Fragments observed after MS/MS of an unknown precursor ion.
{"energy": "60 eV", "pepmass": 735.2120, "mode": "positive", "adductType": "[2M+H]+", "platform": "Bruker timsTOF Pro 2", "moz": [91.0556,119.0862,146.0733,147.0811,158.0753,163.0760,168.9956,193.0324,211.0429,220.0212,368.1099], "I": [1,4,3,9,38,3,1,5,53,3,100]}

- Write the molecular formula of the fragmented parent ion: C32H43N6O6S4+
- Composition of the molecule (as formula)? C16H21N3O3S2
- Structure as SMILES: n1nc(NS(=O)(=O)c2cccc3c2OC(C)(C)C3)sc1C(C)(C)C
- Structure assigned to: N-(5-tert-butyl-1,3,4-thiadiazol-2-yl)-2,2-dimethyl-2,3-dihydro-1-benzofuran-7-sulfonamide
